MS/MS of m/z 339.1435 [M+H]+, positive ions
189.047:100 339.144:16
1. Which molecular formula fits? C16H17F3N4O
2. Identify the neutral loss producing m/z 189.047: C6H12F2N2
3. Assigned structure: O=C(c1ccc(-n2cccn2)c(F)c1)N1CCN(CC(F)F)CC1
4. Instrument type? Bruker timsTOF Pro 2
5. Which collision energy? 20 eV
6. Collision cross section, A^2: 180.8
